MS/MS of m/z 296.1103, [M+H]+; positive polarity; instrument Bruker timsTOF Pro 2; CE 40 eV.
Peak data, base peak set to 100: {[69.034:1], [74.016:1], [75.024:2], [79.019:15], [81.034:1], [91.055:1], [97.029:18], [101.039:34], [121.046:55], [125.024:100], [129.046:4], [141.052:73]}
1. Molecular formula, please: C15H15F2NO3
2. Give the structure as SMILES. CC(c1cc(F)ccc1F)N(C)Cc1ccc(C(=O)O)o1
